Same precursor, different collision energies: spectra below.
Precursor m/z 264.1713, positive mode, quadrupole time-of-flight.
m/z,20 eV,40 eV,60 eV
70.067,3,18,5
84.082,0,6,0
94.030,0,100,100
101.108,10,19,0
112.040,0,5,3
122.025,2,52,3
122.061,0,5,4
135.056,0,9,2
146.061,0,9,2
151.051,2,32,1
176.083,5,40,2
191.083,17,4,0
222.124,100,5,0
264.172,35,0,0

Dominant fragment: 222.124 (C11H16N3O2+) at low energy, 94.030 (C5H4NO+) at high energy.
Question: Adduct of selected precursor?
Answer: [M+H]+
Question: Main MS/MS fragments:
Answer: 222.124 C11H16N3O2+, 191.083 C10H11N2O2+, 176.083 C9H10N3O+, 151.051 C7H7N2O2+, 122.025 C6H4NO2+, 101.108 C5H13N2+, 94.030 C5H4NO+, 70.067 C4H8N+
Question: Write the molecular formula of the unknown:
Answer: C14H21N3O2
Question: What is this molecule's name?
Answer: N-methyl-3-(propan-2-yloxy)-N-(pyrrolidin-3-yl)pyridine-2-carboxamide
Question: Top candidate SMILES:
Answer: CC(C)Oc1cccnc1C(=O)N(C)C1CCNC1
